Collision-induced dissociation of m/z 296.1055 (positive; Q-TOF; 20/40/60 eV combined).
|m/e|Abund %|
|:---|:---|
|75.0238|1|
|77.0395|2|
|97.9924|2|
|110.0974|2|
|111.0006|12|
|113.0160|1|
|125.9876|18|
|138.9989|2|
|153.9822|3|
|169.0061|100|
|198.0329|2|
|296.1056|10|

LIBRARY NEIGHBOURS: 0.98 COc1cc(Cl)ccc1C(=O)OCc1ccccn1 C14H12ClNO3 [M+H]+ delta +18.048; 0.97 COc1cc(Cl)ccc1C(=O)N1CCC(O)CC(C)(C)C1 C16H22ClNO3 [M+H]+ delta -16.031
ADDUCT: [M+H]+
CANDIDATE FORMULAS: C14H10FN7 (+0.2 ppm), C15H18ClNO3 (+2.4 ppm), C11H22NO4PS (-8.4 ppm), C8H14F5N3O3 (+9.1 ppm), C9H16F2N5O2P (-9.3 ppm); 36 CHNOPSFCl formulas within 10 ppm
FORMULA: C15H18ClNO3
FRAGMENTS: 169.0061 C8H6ClO2+, 153.9822 C7H3ClO2+, 125.9876 C6H3ClO+, 111.0006 C6H4Cl+
DIAGNOSTIC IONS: 77.0395 = phenyl
SMILES: COc1cc(Cl)ccc1C(=O)N1CCC12CCCOC2
NAME: 1-(4-chloro-2-methoxybenzoyl)-6-oxa-1-azaspiro[3.5]nonane
